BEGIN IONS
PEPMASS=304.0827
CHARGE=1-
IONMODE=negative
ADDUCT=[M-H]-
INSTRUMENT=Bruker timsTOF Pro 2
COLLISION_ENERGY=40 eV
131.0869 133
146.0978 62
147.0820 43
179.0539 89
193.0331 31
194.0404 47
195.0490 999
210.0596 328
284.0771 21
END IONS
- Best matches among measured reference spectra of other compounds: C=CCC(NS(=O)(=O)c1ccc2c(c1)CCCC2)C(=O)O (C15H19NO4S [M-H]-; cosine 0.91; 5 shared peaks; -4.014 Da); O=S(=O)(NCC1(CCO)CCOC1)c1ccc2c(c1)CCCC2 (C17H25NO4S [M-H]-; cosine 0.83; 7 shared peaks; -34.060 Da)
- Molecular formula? C13H17F2NO3S
- What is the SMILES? C1CCc2cc(S(=O)(=O)NCC(F)(F)CO)ccc2C1
